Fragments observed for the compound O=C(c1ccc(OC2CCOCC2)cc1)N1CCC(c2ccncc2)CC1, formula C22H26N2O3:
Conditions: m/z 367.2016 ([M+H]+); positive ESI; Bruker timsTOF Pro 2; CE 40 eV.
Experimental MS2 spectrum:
93.034 (3)  120.081 (4)  121.029 (100)  161.108 (4)  163.123 (5)  205.087 (12)  283.144 (10)  367.202 (11)
CCS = 210.1
